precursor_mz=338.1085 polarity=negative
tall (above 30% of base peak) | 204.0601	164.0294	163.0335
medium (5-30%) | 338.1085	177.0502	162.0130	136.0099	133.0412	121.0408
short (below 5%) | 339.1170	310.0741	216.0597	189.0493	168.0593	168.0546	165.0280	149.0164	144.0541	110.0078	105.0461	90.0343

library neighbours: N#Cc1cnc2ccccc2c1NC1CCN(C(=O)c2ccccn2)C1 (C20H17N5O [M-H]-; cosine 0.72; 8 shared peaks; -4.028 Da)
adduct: [M-H]-
formula: C17H17N5OS
smiles: c1(C)cc2c(NC3CCN(C(=O)c4ccccn4)C3)ncnc2s1
instrument: Bruker timsTOF Pro 2
collision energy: 40 eV
ccs: 184.3
